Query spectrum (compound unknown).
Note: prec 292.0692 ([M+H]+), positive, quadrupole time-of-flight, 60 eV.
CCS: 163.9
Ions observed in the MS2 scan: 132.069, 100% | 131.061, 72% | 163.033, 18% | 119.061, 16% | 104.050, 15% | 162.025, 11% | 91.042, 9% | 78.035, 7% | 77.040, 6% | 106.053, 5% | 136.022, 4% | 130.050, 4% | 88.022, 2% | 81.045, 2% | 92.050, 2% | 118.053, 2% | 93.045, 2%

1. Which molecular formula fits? C12H13N5S2
2. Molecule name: 5-[({imidazo[1,2-a]pyridin-5-yl}methyl)sulfanyl]-N,N-dimethyl-1,3,4-thiadiazol-2-amine
3. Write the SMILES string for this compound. CN(C)c1nnc(SCc2cccc3nccn23)s1
